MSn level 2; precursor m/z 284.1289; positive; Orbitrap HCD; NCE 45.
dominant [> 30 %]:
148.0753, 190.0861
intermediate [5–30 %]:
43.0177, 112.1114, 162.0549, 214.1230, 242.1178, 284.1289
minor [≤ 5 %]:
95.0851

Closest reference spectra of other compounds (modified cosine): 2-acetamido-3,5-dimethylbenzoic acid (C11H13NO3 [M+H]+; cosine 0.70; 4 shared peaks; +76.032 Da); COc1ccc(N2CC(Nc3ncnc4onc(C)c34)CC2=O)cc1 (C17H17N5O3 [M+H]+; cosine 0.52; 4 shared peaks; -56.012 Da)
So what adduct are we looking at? [M+H-H2O]+
Neutral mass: 301.1314
Which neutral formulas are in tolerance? C9H21ClFN5O3 (+1.6 ppm), C17H19NO4 (+2.6 ppm), C15H21F2NOS (+3.3 ppm), C15H24FNS2 (-4.1 ppm), C9H23N3O6S (+4.8 ppm); 14 CHNOPSFCl formulas within 5 ppm
From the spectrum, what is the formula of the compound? C17H19NO4
Proposed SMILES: CC(=O)c1cccc(NC(=O)C2C3CCC(C3)C2C(=O)O)c1
